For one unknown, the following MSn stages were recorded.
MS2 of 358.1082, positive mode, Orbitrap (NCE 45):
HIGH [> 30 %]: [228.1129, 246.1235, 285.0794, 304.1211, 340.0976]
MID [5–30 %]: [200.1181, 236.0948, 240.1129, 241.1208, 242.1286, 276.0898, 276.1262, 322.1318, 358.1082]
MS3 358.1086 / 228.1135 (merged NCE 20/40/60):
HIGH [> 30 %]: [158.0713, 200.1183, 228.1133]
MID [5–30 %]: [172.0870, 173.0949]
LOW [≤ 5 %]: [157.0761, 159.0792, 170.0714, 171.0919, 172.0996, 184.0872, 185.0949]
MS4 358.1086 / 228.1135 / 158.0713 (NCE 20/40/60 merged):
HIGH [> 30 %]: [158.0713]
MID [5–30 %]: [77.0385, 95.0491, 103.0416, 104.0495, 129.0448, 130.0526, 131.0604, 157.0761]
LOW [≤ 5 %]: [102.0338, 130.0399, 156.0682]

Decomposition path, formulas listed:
C16H22Cl2N3O2+, minus C3H8Cl2O gives C13H14N3O+
{"adduct": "[M+H]+", "formula": "C16H21Cl2N3O2", "smiles": "Cn1c(CCCC(=O)O)nc2cc(N(CCCl)CCCl)ccc21", "name": "Bendamustine"}
